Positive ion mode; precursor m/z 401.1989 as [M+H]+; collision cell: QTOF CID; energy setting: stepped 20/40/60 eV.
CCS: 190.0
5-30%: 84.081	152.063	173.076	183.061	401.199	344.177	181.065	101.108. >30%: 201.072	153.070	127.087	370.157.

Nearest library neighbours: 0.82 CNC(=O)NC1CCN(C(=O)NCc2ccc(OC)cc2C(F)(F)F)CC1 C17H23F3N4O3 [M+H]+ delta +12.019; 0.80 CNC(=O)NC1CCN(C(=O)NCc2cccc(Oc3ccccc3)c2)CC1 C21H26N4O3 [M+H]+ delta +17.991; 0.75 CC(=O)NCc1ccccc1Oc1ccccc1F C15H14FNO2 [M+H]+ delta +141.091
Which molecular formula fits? C21H25FN4O3
Q: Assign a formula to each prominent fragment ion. 370.157 C20H21FN3O3+, 344.177 C19H23FN3O2+, 201.072 C13H10FO+, 183.061 C13H8F+, 173.076 C12H10F+, 153.070 C12H9+, 127.087 C6H11N2O+, 84.081 C5H10N+
Putative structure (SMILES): c1ccc(CNC(=O)N2CCC(NC(=O)NC)CC2)c(Oc2cccc(F)c2)c1
